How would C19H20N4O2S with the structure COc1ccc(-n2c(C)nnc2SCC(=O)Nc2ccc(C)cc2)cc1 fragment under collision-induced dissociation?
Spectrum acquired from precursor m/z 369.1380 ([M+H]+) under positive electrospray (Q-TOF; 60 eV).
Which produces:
mz,intensity
69.045,569
77.039,336
91.054,667
107.049,234
118.065,486
120.081,395
130.065,215
131.073,152
146.060,302
147.065,649
148.076,434
150.001,999
165.025,908
175.075,280
179.028,249
190.044,172
190.099,302
220.054,220
222.069,210
234.071,162
CCS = 192.5
